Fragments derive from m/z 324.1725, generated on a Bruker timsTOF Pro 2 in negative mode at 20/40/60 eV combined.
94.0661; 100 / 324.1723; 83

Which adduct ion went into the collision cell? [M-H]-. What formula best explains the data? C19H23N3O2. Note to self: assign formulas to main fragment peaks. 94.0661 C6H8N-. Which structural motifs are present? amide; lactam; benzene ring. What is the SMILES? C1(=O)CC(CNC(=O)c2cc[nH]c2CC)C(c2ccccc2)N1C.
